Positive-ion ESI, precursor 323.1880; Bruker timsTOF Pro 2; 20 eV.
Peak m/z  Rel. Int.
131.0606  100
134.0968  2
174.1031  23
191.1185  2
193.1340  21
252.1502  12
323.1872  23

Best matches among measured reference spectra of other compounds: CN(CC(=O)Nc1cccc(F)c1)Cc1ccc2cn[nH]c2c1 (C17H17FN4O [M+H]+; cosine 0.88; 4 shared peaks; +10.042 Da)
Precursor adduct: [M+H]+
What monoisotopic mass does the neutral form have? 322.1794
So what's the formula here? C19H22N4O
How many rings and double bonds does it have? 11
Report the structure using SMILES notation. CCc1ccccc1NC(=O)CN(C)Cc1ccc2cn[nH]c2c1
